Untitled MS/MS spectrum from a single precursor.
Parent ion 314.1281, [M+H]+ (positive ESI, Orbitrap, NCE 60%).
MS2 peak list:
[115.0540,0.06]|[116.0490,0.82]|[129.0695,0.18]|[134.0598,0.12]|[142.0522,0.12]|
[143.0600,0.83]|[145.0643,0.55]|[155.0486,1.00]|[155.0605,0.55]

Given [M+H]+, one obtains M = 314.1281 - 1.0073 = 313.1208 Da.
Of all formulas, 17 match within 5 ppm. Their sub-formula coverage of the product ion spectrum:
C12H19N5O3S -0.1 ppm, 76%
C10H13F2N9O -0.9 ppm, 87%
C15H15F4N3 +2.0 ppm, 47%
C20H15N3O -2.2 ppm, 87%
C13H12FN9 +2.7 ppm, 47%
Parsimony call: C20H15N3O (-2.2 ppm, RDBE 15) beats C10H13F2N9O, which covers the fragments equally but needs more heteroatom kinds.
Main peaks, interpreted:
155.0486 C11H7O+, loss of C9H9N3
143.0600 C9H7N2+, loss of C11H9NO
142.0522 C9H6N2+, loss of C11H10NO
129.0695 C10H9+, loss of C10H7N3O
116.0490 C8H6N+, loss of C12H10N2O
Thus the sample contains N'-(1H-indol-3-ylmethylene)-1-naphthohydrazide (C20H15N3O), drawn as O=C(NN=Cc1c[nH]c2ccccc12)c1cccc2ccccc12.
